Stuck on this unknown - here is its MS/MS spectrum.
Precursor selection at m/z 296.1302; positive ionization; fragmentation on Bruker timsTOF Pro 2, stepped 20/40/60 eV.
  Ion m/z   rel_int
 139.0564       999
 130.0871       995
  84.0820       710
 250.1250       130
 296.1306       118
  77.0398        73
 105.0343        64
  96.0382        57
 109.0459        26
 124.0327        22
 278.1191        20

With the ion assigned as [M+H]+, the free molecule has mass 296.1302 - 1.0073 = 295.1229.
Of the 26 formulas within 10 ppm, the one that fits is C15H18FNO4 (+3.2 ppm, RDBE 7).
How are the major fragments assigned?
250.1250 C14H17FNO2+, loss of formic acid (or H2O + CO) (CH2O2)
139.0564 C8H8FO+, loss of C7H11NO3
130.0871 C6H12NO2+, loss of C9H7FO2
96.0382 C6H5F+, loss of C9H14NO4
84.0820 C5H10N+, loss of C10H9FO4; tetrahydropyridinium (piperidine type)
Interpreted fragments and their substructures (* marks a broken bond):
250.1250 *C1CCCCN1C(=O)Cc1ccc(OC)c(F)c1
139.0564 *Cc1ccc(OC)c(F)c1
130.0871 *N1CCCCC1C(=O)O
96.0382 *c1ccc(*)c(F)c1
The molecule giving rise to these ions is COc1ccc(CC(=O)N2CCCCC2C(=O)O)cc1F (C15H18FNO4).
